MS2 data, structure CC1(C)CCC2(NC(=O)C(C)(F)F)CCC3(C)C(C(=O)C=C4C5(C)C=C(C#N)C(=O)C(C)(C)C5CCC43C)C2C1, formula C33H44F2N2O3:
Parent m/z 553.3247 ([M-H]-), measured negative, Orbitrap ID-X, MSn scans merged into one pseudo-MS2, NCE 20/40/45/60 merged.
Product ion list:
41.9983 26
88.0200 25
108.0262 33
414.2422 34
429.2658 26
444.2893 15
523.2759 12
553.3228 100
